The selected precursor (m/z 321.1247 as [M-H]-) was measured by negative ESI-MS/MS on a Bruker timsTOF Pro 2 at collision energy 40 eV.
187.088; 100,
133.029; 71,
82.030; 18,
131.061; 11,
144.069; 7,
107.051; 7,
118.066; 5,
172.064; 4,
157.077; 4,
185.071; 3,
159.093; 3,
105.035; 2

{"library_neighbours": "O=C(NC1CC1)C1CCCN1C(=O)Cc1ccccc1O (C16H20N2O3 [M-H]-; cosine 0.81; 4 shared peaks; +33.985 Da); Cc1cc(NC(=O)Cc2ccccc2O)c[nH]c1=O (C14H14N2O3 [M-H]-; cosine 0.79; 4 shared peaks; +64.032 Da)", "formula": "C19H18N2O3", "fragments": "187.088 C11H11N2O-; 172.064 C10H8N2O-; 157.077 C10H9N2-; 144.069 C9H8N2-; 133.029 C8H5O2-; 118.066 C8H8N-; 107.051 C7H7O-; 82.030 C4H4NO-", "name": "2-(2-hydroxyphenyl)-N-[2-methyl-5-(4-methyl-1,3-oxazol-2-yl)phenyl]acetamide", "smiles": "Cc1coc(-c2ccc(C)c(NC(=O)Cc3ccccc3O)c2)n1"}
